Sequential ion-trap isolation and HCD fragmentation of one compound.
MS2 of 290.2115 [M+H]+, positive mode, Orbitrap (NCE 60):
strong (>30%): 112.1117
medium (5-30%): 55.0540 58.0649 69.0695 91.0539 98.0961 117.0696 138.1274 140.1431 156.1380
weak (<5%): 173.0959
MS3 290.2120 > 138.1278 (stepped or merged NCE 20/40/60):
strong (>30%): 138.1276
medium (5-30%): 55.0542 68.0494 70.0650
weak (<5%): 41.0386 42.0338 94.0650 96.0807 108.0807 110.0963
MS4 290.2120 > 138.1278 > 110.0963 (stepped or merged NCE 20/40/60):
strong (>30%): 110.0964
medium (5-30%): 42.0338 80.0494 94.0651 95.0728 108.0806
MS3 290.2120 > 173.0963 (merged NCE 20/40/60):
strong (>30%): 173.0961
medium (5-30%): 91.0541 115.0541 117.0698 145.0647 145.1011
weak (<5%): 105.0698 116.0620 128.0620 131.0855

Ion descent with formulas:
C18H28NO2+ -(C9H12O2)-> C9H16N+ -(C2H4)-> C7H12N+
C18H28NO2+ -(C6H15NO)-> C12H13O+
1. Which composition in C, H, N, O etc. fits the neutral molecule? C18H27NO2
2. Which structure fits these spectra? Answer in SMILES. CC1CCCN(CC(O)COc2ccc3c(c2)CCC3)C1
